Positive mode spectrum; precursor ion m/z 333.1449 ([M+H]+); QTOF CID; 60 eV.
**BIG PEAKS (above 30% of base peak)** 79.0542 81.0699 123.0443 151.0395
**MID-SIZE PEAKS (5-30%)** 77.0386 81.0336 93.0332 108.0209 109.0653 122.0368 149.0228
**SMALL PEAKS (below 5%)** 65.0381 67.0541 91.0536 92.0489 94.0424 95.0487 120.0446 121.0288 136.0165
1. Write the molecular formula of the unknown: C17H20N2O5
2. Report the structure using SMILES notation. COc1cc(C(=O)NC(C)Cc2ccco2)ccc1OCC(N)=O
3. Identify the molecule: 4-(carbamoylmethoxy)-N-[1-(furan-2-yl)propan-2-yl]-3-methoxybenzamide
